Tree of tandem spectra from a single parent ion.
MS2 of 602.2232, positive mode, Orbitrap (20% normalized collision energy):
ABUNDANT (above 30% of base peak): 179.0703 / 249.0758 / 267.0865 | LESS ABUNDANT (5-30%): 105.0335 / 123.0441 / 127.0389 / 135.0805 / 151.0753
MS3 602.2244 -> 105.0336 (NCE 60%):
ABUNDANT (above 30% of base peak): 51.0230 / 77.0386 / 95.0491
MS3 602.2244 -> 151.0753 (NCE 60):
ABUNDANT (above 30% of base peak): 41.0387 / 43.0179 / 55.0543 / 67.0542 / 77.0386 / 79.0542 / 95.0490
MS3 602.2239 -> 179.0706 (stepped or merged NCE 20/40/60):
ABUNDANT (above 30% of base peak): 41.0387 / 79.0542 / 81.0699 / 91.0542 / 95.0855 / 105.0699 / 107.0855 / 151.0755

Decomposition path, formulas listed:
C30H36NO12+ -(C23H31NO11)-> C7H5O+
C30H36NO12+ -(C21H25NO10)-> C9H11O2+
C30H36NO12+ -(C20H25NO9)-> C10H11O3+
{"adduct": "[M+NH4]+", "formula": "C30H32O12", "np_class": "Terpenoids; Monoterpenoids", "smiles": "CC12CC3(O)OC(O1)C1(COC(=O)c4ccccc4)C3CC21OC1OC(COC(=O)c2ccccc2)C(O)C(O)C1O", "name": "Benzoylpaeoniflorin", "reported_from": "Paeonia lactiflora, Paeonia emodi, among others"}
